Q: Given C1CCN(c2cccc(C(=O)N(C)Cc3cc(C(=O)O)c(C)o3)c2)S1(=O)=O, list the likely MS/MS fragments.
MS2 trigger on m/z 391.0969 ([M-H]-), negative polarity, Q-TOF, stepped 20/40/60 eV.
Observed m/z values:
90.986 0.172
161.072 0.075
253.066 0.053
283.145 0.037
347.107 0.798
391.096 1.000
CCS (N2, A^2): 187.0
